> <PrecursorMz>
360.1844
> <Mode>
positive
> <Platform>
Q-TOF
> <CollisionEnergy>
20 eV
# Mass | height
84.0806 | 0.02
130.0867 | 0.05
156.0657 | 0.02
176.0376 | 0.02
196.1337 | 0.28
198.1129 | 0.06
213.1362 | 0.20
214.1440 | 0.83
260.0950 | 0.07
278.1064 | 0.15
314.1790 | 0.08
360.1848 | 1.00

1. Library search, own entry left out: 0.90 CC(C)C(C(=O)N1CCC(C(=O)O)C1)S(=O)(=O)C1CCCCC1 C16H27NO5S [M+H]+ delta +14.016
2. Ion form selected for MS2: [M+H]+
3. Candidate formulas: C17H29NO5S (+1.3 ppm), C15H31F2NO2S2 (+1.9 ppm), C18H22FN5O2 (+3.8 ppm), C12H27F2N5O3S (-8.8 ppm); 50 CHNOPSFCl formulas within 10 ppm
4. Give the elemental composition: C17H29NO5S
5. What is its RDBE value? 4
6. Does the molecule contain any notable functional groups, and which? carboxylic acid, amide, sulfone, pyrrolidine
7. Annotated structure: CC(C)C(C(=O)N1CCC(C)(C(=O)O)C1)S(=O)(=O)C1CCCCC1
